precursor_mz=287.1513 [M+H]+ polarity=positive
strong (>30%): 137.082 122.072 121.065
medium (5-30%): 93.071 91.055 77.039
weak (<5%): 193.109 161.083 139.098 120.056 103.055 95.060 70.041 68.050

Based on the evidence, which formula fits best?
C15H18N4O2
Can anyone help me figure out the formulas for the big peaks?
137.082 C6H9N4+; 122.072 C6H8N3+; 121.065 C8H9O+; 93.071 C7H9+; 77.039 C6H5+
Predicted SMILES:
CC(Oc1ccccc1)C(=O)NC1CCCn2ncnc21
What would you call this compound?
2-phenoxy-N-{5H,6H,7H,8H-[1,2,4]triazolo[1,5-a]pyridin-8-yl}propanamide
Instrument:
Bruker timsTOF Pro 2
Energy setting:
40 eV
